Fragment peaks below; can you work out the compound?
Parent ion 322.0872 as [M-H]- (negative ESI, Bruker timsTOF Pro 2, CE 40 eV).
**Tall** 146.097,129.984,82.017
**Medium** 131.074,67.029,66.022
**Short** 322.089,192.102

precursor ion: C14H16N3O4S-
fragments: 146.097 C10H12N-, 131.074 C9H9N-, 129.984 C3H2N2O2S-, 67.029 C3H3N2-, 66.022 C3H2N2-
formula: C14H17N3O4S
groups: carboxylic acid, aniline nitrogen, sulfonamide, benzene ring, imidazole
smiles: CCC(Cc1ccc(NS(=O)(=O)c2c[nH]cn2)cc1)C(=O)O
